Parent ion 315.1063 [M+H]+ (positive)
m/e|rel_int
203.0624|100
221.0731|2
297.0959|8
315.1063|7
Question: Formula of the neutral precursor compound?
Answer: C16H12F2N4O
Question: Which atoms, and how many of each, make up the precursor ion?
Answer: C16H13F2N4O+
Question: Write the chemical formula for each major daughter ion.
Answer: 297.0959 C16H11F2N4+, 203.0624 C11H8FN2O+
Question: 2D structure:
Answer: Cc1cc(F)ccc1-n1ccc(C(=O)Nc2cccc(F)n2)n1
Question: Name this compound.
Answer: 1-(4-fluoro-2-methylphenyl)-N-(6-fluoropyridin-2-yl)-1H-pyrazole-3-carboxamide
Question: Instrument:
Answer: Bruker timsTOF Pro 2
Question: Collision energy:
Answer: 20 eV
